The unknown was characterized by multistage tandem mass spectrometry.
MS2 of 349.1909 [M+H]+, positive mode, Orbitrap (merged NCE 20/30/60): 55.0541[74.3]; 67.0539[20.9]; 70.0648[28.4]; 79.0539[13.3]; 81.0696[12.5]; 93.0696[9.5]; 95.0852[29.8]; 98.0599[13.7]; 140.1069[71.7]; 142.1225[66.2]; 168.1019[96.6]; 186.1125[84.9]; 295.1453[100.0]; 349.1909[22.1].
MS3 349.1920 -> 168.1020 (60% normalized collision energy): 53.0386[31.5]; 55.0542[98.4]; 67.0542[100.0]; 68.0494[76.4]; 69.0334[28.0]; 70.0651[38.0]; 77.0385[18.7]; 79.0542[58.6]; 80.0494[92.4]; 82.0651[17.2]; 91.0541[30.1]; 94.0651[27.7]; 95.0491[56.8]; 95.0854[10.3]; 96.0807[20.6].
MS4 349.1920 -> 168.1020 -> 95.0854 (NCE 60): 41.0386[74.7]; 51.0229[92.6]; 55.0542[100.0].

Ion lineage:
C19H26FN2O3+ -(C10H12FNO)-> C9H14NO2+ -(C2H3NO2)-> C7H11+
- Candidate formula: C19H25FN2O3
- Suggested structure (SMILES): O=C(Nc1cc(F)ccc1OCC1CC1)N1CCC(C2CCOC2)C1
